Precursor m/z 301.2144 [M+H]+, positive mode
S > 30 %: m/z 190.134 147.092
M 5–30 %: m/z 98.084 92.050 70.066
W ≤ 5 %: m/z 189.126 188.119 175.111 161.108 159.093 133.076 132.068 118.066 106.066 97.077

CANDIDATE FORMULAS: C15H28F4O (-1.7 ppm), C16H24N6 (+2.9 ppm), C10H26F2N6O2 (-4.7 ppm), C15H28N2O4 (+7.4 ppm); 10 CHNOPSFCl formulas within 10 ppm
FORMULA: C16H24N6
FRAGMENTS: 190.134 C11H16N3+, 147.092 C9H11N2+, 118.066 C8H8N+, 106.066 C7H8N+, 98.084 C5H10N2+, 92.050 C6H6N+, 70.066 C4H8N+
SMILES: c1(C)nnc(CN2CCN(Cc3ccncc3)CC2)n1CC
INSTRUMENT: Bruker timsTOF Pro 2
COLLISION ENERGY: 40 eV
CCS: 171.1
